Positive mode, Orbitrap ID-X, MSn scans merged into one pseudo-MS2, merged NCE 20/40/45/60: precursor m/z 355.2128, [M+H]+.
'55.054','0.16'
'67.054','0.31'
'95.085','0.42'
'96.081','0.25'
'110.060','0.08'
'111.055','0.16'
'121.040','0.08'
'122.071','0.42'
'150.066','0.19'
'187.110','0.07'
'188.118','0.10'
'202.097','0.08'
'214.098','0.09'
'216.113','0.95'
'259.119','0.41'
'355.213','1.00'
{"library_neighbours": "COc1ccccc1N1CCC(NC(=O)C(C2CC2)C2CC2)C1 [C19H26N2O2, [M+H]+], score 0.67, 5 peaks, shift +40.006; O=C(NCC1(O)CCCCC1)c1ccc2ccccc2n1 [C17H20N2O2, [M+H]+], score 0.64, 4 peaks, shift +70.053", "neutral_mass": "354.2056", "formula": "C20H26N4O2", "smiles": "O=C(C1CCCC2CC21)N1CCC2(C1)CN(c1ncc3c(n1)COC3)C2"}
